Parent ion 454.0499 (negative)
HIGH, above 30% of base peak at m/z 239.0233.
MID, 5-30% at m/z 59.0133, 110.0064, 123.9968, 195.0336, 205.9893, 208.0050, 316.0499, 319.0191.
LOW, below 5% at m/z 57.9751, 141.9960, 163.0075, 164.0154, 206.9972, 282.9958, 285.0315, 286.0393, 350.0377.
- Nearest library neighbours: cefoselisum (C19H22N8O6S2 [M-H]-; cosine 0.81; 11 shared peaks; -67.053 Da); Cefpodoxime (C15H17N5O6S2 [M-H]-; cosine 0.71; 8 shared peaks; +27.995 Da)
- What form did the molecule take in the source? [M-H]-
- Formula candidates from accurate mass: C16H17N5O7S2 (+0.5 ppm), C10H23Cl2N7O5S2 (-1.6 ppm), C22H10ClF4N5 (+2.4 ppm), C26H14ClNO5 (+2.5 ppm), C15H21NO11S2 (+3.5 ppm); 174 CHNOPSFCl formulas within 5 ppm
- Identify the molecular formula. C16H17N5O7S2
- Which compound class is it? Lactams / Beta lactams
- Which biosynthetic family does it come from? Amino acids and Peptides / β-lactams
- Report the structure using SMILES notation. CON=C(C(=O)NC1C(=O)N2C(C(=O)O)=C(COC(C)=O)CSC12)c1csc(N)n1
- Compound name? cefotaxime
- Known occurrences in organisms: Melodinus khasianus, Melodinus cochinchinensis
- Instrument: Orbitrap ID-X
- CE: NCE 20
